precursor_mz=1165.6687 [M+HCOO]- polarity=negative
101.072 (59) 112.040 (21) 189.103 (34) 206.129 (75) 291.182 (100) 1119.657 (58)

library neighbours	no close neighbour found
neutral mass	1120.6698
formula	C62H84N14O6
fragments	206.129 C11H16N3O-, 101.072 C4H9N2O-
smiles	CNC(C)C(=O)NC1CCCCC2CCC(C(=O)NC(c3ccccc3)c3cn(CCCCc4ccc(CCCCn5cc(C(NC(=O)C6CCC7CCCCC(NC(=O)C(C)NC)C(=O)N76)c6ccccc6)nn5)cc4)nn3)N2C1=O
instrument	Orbitrap ID-X
collision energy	NCE 15/20/60 merged
